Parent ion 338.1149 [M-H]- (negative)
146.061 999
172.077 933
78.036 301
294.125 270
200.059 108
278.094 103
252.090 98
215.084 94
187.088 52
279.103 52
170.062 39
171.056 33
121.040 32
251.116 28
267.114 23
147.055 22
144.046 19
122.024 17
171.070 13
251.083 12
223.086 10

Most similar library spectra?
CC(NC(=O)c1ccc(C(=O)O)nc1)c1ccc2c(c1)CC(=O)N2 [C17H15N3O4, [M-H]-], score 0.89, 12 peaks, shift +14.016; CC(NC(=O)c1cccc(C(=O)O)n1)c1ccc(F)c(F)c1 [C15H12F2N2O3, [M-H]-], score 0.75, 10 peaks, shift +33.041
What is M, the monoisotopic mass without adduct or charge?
339.1219
Formulas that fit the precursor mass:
C18H17N3O4 (+0.8 ppm), C13H18ClN7O2 (+3.3 ppm), C15H21N3O4S (-9.1 ppm); 64 CHNOPSFCl formulas within 10 ppm
Formula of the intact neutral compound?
C18H17N3O4
Identify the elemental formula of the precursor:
C18H16N3O4-
Compound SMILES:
c12cc(C(C)NC(=O)c3ccc(C(=O)O)nc3)ccc1NC(=O)CC2
Which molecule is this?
5-{[1-(2-oxo-1,2,3,4-tetrahydroquinolin-6-yl)ethyl]carbamoyl}pyridine-2-carboxylic acid
Which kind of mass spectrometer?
Bruker timsTOF Pro 2
CE:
40 eV
Collision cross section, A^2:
187.2
